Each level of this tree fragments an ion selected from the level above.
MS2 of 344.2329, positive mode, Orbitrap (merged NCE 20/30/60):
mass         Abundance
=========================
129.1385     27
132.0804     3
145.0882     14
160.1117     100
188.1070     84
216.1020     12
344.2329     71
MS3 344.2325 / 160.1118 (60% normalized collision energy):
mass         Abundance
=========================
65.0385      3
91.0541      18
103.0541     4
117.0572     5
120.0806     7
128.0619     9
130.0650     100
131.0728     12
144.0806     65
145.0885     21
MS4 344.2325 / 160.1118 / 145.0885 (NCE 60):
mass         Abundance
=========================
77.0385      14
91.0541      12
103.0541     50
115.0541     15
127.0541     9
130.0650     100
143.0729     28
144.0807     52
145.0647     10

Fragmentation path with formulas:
C20H30N3O2+, minus C9H16N2O2 gives C11H14N+, minus CH3 gives C10H11N+
adduct	[M+H]+
formula	C20H29N3O2
smiles	CCCN1CCN(C(=O)CN2C(=O)C(C)(C)c3cc(C)ccc32)CC1
name	3,3,5-TRIMETHYL-1-[2-OXO-2-(4-PROPYLPIPERAZIN-1-YL)ETHYL]-2,3-DIHYDRO-1H-INDOL-2-ONE
